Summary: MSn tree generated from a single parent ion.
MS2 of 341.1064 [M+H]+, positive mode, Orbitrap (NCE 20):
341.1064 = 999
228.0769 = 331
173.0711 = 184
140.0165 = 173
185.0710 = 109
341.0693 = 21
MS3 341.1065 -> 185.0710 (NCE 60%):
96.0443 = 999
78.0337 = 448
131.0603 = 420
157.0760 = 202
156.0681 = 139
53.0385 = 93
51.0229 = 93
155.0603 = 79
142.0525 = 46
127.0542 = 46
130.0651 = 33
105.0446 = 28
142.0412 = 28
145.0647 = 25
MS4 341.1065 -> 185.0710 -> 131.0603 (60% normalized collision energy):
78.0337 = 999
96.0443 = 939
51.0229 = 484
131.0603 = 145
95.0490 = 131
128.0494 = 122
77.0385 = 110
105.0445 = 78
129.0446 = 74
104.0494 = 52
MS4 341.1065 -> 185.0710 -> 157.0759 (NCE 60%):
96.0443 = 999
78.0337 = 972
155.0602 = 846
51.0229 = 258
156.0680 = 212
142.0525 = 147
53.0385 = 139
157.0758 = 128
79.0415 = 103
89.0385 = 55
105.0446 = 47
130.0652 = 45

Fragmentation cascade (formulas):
C17H17N4O2S+ -(C6H8N2OS)-> C11H9N2O+ -(C3H2O)-> C8H7N2+
C17H17N4O2S+ -(C6H8N2OS)-> C11H9N2O+ -(CO)-> C10H9N2+
Formula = C17H16N4O2S
Smiles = Cc1nc(C)c(C(=O)N2CCc3nc4ccccn4c(=O)c3C2)s1
